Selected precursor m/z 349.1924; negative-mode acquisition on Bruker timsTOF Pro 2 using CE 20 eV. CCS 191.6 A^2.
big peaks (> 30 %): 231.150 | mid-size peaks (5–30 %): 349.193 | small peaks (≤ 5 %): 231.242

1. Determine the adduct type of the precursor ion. [M-H]-
2. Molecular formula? C22H26N2O2
3. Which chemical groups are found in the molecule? amide; benzene ring; piperidine
4. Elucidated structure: Cc1ccc(C)c(NC(=O)C2CCCN(C(=O)Cc3ccccc3)C2)c1
